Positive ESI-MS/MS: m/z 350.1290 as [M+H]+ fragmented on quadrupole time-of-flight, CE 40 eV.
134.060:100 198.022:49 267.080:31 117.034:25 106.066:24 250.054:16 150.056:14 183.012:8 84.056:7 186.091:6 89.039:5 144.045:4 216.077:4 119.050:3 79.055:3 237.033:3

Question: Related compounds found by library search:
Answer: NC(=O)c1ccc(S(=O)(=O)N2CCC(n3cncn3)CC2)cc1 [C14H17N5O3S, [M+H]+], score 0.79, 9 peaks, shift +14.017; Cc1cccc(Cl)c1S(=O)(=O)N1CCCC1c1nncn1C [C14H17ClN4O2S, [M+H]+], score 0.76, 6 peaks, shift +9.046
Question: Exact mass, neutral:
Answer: 349.1209
Question: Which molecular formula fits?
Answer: C15H19N5O3S
Question: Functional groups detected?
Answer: amide; sulfonamide; benzene ring; pyrrolidine
Question: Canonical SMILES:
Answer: O=C(N)c1cc(S(=O)(=O)N2CCCC2c2nncn2C)ccc1C
Question: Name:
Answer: 2-methyl-5-{[2-(4-methyl-4H-1,2,4-triazol-3-yl)pyrrolidin-1-yl]sulfonyl}benzamide
